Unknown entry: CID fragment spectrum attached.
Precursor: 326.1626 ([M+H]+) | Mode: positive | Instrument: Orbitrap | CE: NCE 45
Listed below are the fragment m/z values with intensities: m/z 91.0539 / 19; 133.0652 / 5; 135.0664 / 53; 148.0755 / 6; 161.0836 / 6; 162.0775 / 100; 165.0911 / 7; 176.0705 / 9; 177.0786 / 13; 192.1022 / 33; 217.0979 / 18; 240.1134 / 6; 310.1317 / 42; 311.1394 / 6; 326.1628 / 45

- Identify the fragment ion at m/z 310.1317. C16H16N5O2+
- Determine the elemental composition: C17H19N5O2
- What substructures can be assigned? amide; methoxy; pyridine; imidazole
- Structure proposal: CCn1c(CCNC(=O)c2ccc(OC)nc2)nc2cccnc21
